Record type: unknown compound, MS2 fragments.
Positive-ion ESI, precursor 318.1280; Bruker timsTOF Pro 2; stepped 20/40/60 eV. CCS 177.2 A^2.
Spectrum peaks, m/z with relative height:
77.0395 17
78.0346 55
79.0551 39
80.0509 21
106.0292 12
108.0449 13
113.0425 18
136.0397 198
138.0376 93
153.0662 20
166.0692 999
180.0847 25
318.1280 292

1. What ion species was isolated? [M+H]+
2. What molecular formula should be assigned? C16H19N3O2S
3. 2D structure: COc1ncccc1C(=O)NCCc1nc2c(s1)CCCC2
